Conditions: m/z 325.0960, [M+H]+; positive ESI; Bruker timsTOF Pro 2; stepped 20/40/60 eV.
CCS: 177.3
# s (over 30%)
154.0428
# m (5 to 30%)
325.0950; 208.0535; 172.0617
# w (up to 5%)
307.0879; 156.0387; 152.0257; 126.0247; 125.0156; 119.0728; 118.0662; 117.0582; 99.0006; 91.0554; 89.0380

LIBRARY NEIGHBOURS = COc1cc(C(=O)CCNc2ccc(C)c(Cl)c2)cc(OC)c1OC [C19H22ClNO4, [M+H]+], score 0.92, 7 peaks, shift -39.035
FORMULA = C15H17ClN2O4
RDBE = 8
GROUPS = carboxylic acid; amide; lactam; benzene ring; aryl chloride
SMILES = Cc1ccc(Cl)cc1N1CC(C(=O)NCCC(=O)O)CC1=O
